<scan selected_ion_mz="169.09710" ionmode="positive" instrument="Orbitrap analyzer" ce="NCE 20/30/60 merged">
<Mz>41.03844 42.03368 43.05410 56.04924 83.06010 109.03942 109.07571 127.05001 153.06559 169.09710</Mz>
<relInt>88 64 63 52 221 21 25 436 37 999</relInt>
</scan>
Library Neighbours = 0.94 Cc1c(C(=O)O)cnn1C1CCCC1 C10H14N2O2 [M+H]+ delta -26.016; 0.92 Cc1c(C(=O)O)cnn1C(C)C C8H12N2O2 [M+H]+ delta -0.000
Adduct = [M+H]+
Formula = C8H12N2O2
Fragments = 153.06559 C7H9N2O2+; 127.05001 C5H7N2O2+; 83.06010 C4H7N2+; 43.05410 C3H7+; 41.03844 C3H5+
Smiles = c1(C(C)C)cc(C(=O)O)n(C)n1
